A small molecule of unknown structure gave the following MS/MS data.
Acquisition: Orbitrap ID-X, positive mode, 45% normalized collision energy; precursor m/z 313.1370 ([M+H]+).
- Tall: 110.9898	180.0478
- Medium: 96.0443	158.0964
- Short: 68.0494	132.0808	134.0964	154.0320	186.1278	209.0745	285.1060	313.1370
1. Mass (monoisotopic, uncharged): 312.1296
2. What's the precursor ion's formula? C18H21N2OS+
3. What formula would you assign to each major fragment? 285.1060 C16H17N2OS+; 180.0478 C9H10NOS+; 158.0964 C11H12N+; 110.9898 C5H3OS+; 96.0443 C5H6NO+
4. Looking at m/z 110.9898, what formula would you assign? C5H3OS+
5. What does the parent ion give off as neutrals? C2H4 (ethylene) to 285.1060
6. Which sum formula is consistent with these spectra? C18H20N2OS
7. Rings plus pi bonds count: 10
8. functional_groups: amide; tertiary amine; benzene ring; pyrrolidine; thiophene
9. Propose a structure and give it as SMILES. O=C(c1ccsc1)N1CCC(N2CCc3ccccc3C2)C1
